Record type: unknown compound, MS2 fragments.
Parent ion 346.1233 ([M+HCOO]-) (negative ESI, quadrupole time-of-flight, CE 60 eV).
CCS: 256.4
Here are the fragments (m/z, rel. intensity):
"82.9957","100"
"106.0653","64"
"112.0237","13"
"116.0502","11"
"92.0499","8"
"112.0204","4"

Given [M+HCOO]-, one obtains M = 346.1233 - 44.9982 = 301.1251 Da.
Accurate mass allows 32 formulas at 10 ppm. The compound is C16H19N3OS (+0.7 ppm, 9 rings plus double bonds).
Top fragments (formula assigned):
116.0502 C8H6N-, loss of C9H14N2O3S
112.0237 C5H6NS-, loss of C12H14N2O3
106.0653 C7H8N-, loss of C10H12N2O3S
92.0499 C6H6N-, loss of C11H14N2O3S
82.9957 C4H3S-, loss of C13H17N3O3
Matched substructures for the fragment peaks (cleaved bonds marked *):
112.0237 *NCc1cccs1
92.0499 *N(*)c1ccccc1
82.9957 *c1cccs1
The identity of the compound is N(C(=O)NCc1cccs1)C1CCN(c2ccccc2)C1, formula C16H19N3OS.
